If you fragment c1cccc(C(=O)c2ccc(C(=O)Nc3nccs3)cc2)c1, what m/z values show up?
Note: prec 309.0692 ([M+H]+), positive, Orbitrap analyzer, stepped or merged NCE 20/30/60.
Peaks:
m/z 209.0596 (I=100)
m/z 153.0698 (I=46)
m/z 309.0692 (I=36)
m/z 152.0619 (I=26)
m/z 181.0647 (I=13)
m/z 105.0336 (I=5)
m/z 291.0586 (I=4)
